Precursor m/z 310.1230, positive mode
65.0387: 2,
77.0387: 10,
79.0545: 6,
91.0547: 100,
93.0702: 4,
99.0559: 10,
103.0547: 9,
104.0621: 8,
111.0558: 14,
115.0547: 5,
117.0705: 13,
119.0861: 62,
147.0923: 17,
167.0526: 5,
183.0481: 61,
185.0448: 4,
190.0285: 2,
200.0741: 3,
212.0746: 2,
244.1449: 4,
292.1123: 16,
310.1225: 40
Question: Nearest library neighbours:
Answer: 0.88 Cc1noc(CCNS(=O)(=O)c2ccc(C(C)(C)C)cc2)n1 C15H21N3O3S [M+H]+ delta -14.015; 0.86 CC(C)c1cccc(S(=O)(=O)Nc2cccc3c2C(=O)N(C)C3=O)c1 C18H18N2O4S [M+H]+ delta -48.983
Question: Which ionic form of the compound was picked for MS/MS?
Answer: [M+H]+
Question: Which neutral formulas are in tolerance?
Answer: C9H14F3N7O2 (-1.2 ppm), C14H19N3O3S (+3.3 ppm), C8H20N7O2PS (+6.6 ppm), C9H17F2N7OS (-8.5 ppm), C11H15N7O4 (-9.2 ppm); 39 CHNOPSFCl formulas within 10 ppm
Question: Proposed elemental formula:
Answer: C14H19N3O3S
Question: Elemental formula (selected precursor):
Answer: C14H20N3O3S+
Question: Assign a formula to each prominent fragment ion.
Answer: 183.0481 C9H11O2S+, 119.0861 C9H11+, 91.0547 C7H7+
Question: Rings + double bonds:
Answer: 7
Question: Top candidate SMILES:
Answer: Cc1noc(CCNS(=O)(=O)c2ccc(C(C)C)cc2)n1
Question: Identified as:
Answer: N-[2-(3-methyl-1,2,4-oxadiazol-5-yl)ethyl]-4-(propan-2-yl)benzene-1-sulfonamide
Question: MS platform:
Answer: Bruker timsTOF Pro 2
Question: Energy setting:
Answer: 20/40/60 eV combined
Question: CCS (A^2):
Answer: 173.9
